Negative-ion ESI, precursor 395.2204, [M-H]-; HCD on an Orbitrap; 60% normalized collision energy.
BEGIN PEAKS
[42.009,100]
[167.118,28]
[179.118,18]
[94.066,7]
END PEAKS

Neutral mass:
396.2274
Which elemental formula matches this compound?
C21H28N6O2
Groups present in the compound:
amide, benzene ring, piperidine
Connectivity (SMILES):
O=C(NC1CCN(C(=O)CCc2ccccc2)CC1)C1CCc2nnnn2CC1
